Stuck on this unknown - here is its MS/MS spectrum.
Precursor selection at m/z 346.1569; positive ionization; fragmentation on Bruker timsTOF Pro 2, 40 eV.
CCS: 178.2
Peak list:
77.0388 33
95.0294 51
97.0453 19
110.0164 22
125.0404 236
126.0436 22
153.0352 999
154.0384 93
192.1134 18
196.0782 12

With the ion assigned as [M+H]+, the free molecule has mass 346.1569 - 1.0073 = 345.1496.
We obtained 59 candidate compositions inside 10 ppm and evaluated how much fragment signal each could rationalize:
C15H21F2N3O4 -1.1 ppm, 100%
C18H20FN3O3 +2.2 ppm, 100%
C16H25FNO4P -2.6 ppm, 100%
C17H25ClFNO3 -3.1 ppm, 99%
Peak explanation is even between C18H20FN3O3 and C15H21F2N3O4. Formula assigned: C18H20FN3O3 (+2.2 ppm, RDBE 10).
Explaining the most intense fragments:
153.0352 C8H6FO2+, loss of C10H15N3O
125.0404 C7H6FO+, loss of C11H15N3O2
95.0294 C6H4F+, loss of C12H17N3O3
77.0388 C6H5+, loss of C12H16FN3O3; phenyl
Structural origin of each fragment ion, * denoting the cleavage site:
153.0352 *C(=O)c1ccc(F)c(OC)c1
125.0404 *c1ccc(F)c(OC)c1
95.0294 *c1ccc(F)c(*)c1
The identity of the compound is COc1ccc(N2CCN(C(=O)c3ccc(F)c(OC)c3)CC2)nc1, formula C18H20FN3O3.
